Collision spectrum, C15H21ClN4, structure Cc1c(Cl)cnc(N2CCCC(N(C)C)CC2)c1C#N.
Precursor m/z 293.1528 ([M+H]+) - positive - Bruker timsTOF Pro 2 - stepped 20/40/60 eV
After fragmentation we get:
Strong: 248.0962 [C13H15ClN3+] 194.0489 [C9H9ClN3+] | Medium: 293.1534 [C15H22ClN4+] 180.0329 [C8H7ClN3+] 153.0221 [C7H6ClN2+] | Weak: 206.0488 [C10H9ClN3+] 168.0332 [C7H7ClN3+] 151.0064 [C7H4ClN2+]
